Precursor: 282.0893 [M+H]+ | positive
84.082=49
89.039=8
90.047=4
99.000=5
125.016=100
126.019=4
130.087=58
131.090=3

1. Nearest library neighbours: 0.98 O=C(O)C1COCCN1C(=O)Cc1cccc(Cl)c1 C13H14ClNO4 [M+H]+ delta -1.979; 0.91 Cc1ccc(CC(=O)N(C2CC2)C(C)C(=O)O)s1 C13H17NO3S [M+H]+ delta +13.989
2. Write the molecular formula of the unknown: C14H16ClNO3
3. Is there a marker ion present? 125.016 = chlorobenzyl
4. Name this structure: 2-[2-(4-chlorophenyl)-N-cyclopropylacetamido]propanoic acid
5. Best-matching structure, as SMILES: CC(C(=O)O)N(C(=O)Cc1ccc(Cl)cc1)C1CC1
6. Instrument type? Bruker timsTOF Pro 2
7. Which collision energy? 20/40/60 eV combined
8. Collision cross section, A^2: 163.1
